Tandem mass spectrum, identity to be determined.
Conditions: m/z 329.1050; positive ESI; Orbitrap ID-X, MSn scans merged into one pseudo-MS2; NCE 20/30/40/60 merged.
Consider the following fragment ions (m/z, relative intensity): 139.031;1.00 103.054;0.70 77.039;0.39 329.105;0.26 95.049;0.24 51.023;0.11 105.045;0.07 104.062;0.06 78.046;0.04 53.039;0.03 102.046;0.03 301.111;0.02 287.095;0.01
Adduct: [M+H]+
Precursor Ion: C18H18ClN2O2+
Fragments: 139.031 C8H8Cl+, 103.054 C8H7+, 77.039 C6H5+
Formula: C18H17ClN2O2
Rdbe: 11
Smiles: O=C1CC(NCCc2ccccc2Cl)C(=O)N1c1ccccc1
